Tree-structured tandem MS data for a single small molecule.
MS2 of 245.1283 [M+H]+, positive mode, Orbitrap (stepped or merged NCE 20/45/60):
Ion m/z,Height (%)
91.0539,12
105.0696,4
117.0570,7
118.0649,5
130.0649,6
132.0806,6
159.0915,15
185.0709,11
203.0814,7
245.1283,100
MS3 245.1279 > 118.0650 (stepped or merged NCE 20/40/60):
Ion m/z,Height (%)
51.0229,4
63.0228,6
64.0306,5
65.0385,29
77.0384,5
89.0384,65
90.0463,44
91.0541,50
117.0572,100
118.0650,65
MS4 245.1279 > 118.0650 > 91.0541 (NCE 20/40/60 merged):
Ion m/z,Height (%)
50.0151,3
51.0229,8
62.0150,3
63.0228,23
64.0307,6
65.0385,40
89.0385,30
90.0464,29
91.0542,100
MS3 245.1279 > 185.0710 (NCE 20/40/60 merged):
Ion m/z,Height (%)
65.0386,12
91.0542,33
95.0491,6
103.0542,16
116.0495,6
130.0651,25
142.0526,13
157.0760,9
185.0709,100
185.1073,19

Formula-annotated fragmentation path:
C14H17N2O2+ -(C3H8O)-> C11H9N2O+
{"formula": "C14H16N2O2", "name": "1-(2-methylphenyl)-5-(propan-2-yl)-1H-pyrazole-4-carboxylic acid", "smiles": "Cc1ccccc1-n1ncc(C(=O)O)c1C(C)C"}
